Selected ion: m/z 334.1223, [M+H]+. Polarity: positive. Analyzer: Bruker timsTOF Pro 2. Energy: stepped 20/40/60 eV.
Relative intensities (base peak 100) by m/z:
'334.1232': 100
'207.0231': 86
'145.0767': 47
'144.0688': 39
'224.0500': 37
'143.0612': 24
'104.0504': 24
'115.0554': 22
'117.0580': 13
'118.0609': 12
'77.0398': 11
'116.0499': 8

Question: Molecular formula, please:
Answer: C16H19N3O3S
Question: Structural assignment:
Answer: O=S(=O)(NC1CC(O)C12CCC2)c1cnn(-c2ccccc2)c1
